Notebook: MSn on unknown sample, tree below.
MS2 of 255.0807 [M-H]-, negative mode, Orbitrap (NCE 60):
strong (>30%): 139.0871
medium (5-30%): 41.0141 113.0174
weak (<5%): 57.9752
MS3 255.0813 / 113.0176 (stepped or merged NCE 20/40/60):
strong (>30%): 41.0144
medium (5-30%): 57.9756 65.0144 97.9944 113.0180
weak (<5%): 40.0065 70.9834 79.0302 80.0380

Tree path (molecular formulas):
C11H15N2O3S-, minus C7H10O3 gives C4H5N2S-
{"formula": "C11H16N2O3S", "smiles": "CC(C)(C)CC(=O)Nc1nc(CC(=O)O)cs1"}
